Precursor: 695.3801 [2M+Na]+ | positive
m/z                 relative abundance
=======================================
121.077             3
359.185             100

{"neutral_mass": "336.1950", "formula": "C20H24N4O", "fragments": "359.185 C20H24N4NaO+", "rdbe": "11", "smiles": "O=C(CCCc1c[nH]c2ccccc12)N1CCCC(c2ccn[nH]2)C1", "instrument": "Bruker timsTOF Pro 2", "collision_energy": "stepped 20/40/60 eV", "ccs": "251.1"}
